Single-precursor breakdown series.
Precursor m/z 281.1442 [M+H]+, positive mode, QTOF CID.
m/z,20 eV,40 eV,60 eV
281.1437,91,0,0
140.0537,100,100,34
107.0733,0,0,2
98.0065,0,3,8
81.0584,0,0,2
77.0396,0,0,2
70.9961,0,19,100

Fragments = 140.0537 C7H10NS+
Formula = C13H20N4OS
Smiles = CC(C)Cc1nnc(NCc2csc(C(C)C)n2)o1
